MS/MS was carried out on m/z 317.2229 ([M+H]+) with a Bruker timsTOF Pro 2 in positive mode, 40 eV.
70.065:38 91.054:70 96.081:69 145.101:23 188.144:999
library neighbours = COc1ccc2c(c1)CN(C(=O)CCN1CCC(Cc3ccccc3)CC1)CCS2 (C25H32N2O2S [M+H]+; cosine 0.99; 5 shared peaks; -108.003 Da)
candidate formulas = C19H28N2O2 (+1.7 ppm), C9H26F2N8O2 (+3.0 ppm), C18H33ClO2 (-4.1 ppm), C14H26F2N6 (-9.7 ppm); 12 CHNOPSFCl formulas within 10 ppm
formula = C19H28N2O2
precursor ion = C19H29N2O2+
fragments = 188.144 C13H18N+; 96.081 C6H10N+; 91.054 C7H7+; 70.065 C4H8N+
diagnostic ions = 91.054 = benzyl/tropylium
smiles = O=C(CN1CCC(Cc2ccccc2)CC1)NC1CCOCC1
name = 2-(4-benzylpiperidin-1-yl)-N-(oxan-4-yl)acetamide
